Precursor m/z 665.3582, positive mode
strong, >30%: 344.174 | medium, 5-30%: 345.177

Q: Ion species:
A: [2M+Na]+
Q: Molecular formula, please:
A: C20H23N3O
Q: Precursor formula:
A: C40H46N6NaO2+
Q: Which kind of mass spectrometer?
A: Bruker timsTOF Pro 2
Q: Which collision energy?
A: 40 eV
Q: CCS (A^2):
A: 259.4
